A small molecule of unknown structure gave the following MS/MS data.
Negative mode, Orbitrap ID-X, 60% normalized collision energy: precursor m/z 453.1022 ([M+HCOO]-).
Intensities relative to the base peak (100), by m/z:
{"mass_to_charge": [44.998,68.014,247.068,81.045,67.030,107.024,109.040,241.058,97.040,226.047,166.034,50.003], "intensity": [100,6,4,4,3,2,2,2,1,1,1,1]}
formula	C18H15F3N4O4
smiles	O=C1C=CN(c2c(F)cc(N3CC(CNc4ccon4)OC3=O)c(F)c2F)CC1
name	Contezolid
